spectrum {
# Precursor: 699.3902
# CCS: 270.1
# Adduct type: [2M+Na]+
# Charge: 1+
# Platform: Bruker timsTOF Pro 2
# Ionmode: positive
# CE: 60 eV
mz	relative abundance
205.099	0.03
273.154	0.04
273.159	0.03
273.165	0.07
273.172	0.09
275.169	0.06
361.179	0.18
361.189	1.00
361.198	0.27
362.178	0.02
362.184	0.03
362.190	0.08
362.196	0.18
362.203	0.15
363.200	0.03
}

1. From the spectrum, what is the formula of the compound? C21H26N2O2
2. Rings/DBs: 10
3. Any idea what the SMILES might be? CCc1ccc(CCC(=O)NC(C)C(=O)NCc2ccccc2)cc1
